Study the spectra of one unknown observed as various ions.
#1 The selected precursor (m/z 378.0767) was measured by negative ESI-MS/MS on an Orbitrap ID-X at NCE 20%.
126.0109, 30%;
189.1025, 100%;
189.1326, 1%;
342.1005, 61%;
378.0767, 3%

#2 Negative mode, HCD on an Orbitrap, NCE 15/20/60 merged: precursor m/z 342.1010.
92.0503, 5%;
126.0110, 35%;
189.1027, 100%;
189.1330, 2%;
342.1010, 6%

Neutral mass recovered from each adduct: 343.1073 from 378.0767 as [M+Cl]-; 343.1083 from 342.1010 as [M-H]-.
Question: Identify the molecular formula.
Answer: C18H18ClN3O2
Question: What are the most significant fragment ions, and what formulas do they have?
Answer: from the [M-H]- precursor, 189.1027 C11H13N2O-, 126.0110 C6H5ClN-, 92.0503 C6H6N-
Question: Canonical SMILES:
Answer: c1cc(NC(=O)Nc2cccc(Cl)c2)ccc1C(=O)N1CCCC1
